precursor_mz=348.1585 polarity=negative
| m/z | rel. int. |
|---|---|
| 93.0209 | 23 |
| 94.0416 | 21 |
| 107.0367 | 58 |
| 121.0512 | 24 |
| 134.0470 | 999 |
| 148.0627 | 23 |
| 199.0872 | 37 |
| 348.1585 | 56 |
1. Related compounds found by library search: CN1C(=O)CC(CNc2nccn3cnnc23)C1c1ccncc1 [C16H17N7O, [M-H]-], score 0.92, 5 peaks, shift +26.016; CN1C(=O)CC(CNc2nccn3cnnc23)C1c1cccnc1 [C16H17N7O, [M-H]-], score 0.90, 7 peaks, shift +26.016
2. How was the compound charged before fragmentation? [M-H]-
3. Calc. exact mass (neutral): 349.1651
4. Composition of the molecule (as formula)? C18H19N7O
5. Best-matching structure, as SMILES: c1cncc(C2C(CNc3nccn4cnnc34)CC(=O)N2C2CC2)c1
6. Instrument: Bruker timsTOF Pro 2
7. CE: 40 eV
8. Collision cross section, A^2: 184.3
